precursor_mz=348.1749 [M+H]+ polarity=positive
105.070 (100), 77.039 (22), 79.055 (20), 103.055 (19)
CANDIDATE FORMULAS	C13H20F3N7O (-1.5 ppm), C18H25N3O2S (+2.5 ppm), C10H21N9O5 (+3.0 ppm); 50 CHNOPSFCl formulas within 10 ppm
FORMULA	C18H25N3O2S
PRECURSOR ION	C18H26N3O2S+
GROUPS	sulfonamide; benzene ring; pyrazole
NAME	N-cyclopropyl-N-ethyl-3,5-dimethyl-1-[(3-methylphenyl)methyl]-1H-pyrazole-4-sulfonamide
SMILES	CCN(C1CC1)S(=O)(=O)c1c(C)nn(Cc2cccc(C)c2)c1C
INSTRUMENT	Bruker timsTOF Pro 2
COLLISION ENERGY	60 eV
CCS	182.7
